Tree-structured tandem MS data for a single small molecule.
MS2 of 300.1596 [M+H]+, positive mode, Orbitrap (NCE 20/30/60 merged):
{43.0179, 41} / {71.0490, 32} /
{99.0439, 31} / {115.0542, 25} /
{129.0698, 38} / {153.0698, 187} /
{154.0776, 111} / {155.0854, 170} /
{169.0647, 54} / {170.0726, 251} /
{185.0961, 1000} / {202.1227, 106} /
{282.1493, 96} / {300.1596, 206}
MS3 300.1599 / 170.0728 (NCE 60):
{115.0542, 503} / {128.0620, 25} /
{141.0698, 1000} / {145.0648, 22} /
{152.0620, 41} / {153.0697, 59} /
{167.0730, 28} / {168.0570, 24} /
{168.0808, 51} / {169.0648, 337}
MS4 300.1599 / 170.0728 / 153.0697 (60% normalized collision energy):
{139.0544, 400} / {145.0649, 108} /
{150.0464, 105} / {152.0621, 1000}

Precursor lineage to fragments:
C18H22NO3+, minus C6H12NO2 gives C12H10O+, minus HO gives C12H9+
Formula: C18H21NO3
Smiles: COc1ccc2ccccc2c1CCNC(=O)C1CC(O)C1
